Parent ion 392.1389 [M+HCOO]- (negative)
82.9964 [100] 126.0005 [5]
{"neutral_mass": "347.1416", "candidate_formulas": "C16H21N5O2S (-2.6 ppm), C14H20F3N5S (+4.5 ppm), C21H18FN3O (-7.8 ppm), C16H21ClF3N3 (+8.9 ppm); 66 CHNOPSFCl formulas within 10 ppm", "formula": "C16H21N5O2S", "fragments": "126.0005 C5H4NOS-; 82.9964 C4H3S-", "smiles": "O=C(NCCn1ccnc1)N1CCCN(C(=O)c2ccsc2)CC1", "name": "N-[2-(1H-imidazol-1-yl)ethyl]-4-(thiophene-3-carbonyl)-1,4-diazepane-1-carboxamide", "instrument": "Bruker timsTOF Pro 2", "collision_energy": "60 eV", "ccs": "192.1"}
